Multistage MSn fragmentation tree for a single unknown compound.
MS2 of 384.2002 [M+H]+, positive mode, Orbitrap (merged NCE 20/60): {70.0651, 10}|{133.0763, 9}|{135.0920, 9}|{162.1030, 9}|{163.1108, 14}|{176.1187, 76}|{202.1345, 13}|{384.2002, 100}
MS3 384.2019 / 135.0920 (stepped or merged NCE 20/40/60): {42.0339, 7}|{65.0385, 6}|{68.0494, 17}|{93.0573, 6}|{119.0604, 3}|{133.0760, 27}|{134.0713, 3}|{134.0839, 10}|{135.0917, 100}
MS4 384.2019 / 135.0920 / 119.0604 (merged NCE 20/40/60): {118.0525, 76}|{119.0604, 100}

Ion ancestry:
C18H25F3N5O+, minus C10H14F3N3O gives C8H11N2+, minus CH4 gives C7H7N2+
Formula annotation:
C18H24F3N5O
Assigned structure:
Cc1cc(N2CCN(C3CCN(CC(F)(F)F)C3=O)CC2)nc(C2CC2)n1
